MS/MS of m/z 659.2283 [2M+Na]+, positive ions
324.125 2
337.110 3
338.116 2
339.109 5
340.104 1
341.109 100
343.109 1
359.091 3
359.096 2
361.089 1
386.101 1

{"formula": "C14H17F3N2O3", "precursor_ion": "C28H34F6N4NaO6+", "instrument": "Bruker timsTOF Pro 2", "collision_energy": "20 eV", "ccs": "254.5"}
